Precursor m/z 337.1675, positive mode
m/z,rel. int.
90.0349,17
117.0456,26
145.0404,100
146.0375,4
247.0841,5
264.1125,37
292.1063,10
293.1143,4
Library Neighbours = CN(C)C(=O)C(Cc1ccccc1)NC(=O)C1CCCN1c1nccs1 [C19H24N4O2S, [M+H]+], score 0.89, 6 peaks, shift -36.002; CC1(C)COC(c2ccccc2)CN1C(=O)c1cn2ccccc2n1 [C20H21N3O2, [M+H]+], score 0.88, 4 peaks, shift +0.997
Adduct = [M+H]+
Formula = C19H20N4O2
Fragments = 293.1143 C17H15N3O2+; 292.1063 C17H14N3O2+; 264.1125 C16H14N3O+; 247.0841 C16H11N2O+; 145.0404 C8H5N2O+; 117.0456 C7H5N2+
Groups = amide; benzene ring; pyrazole
Smiles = CN(C)C(=O)C(Cc1ccccc1)NC(=O)c1cccc2cn[nH]c12
Name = 2-[(1H-indazol-7-yl)formamido]-N,N-dimethyl-3-phenylpropanamide
Instrument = Bruker timsTOF Pro 2
Collision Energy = stepped 20/40/60 eV
Ccs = 177.0
